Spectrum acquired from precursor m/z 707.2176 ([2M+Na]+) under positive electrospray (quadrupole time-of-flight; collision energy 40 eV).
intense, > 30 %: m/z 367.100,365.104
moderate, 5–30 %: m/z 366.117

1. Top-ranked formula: C19H19ClN2O2
